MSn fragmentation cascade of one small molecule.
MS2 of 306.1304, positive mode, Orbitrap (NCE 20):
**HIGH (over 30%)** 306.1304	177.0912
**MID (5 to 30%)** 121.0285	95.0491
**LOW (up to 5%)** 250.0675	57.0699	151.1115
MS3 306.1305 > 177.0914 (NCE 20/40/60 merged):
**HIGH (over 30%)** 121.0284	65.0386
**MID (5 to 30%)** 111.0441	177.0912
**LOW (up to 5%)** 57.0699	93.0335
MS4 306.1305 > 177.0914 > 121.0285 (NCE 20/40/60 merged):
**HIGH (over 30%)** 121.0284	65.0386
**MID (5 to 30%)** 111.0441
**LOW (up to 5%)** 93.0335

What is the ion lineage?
C17H18F2NO2+ -(C6H5F2N)-> C11H13O2+ -(C4H8)-> C7H5O2+
Question: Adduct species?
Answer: [M+H]+
Question: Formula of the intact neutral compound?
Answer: C17H17F2NO2
Question: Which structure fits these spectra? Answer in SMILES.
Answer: c1cc(OCCCC)ccc1C(=O)Nc1ccc(F)cc1F
